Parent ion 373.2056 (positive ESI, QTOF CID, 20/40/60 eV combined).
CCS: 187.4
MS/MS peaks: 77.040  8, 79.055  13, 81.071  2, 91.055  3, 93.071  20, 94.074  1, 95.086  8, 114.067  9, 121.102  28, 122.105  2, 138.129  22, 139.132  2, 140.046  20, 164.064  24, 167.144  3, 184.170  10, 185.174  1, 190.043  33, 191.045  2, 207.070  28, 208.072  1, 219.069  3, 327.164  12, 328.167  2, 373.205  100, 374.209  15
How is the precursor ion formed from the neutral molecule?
[M+H]+
State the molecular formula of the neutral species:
C17H26F2N4O3
Suggested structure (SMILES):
CCOC1CC(NC(=O)Nc2cc(OC(F)F)n(C)n2)C12CCCCC2
So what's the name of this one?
1-[5-(difluoromethoxy)-1-methyl-1H-pyrazol-3-yl]-3-{3-ethoxyspiro[3.5]nonan-1-yl}urea
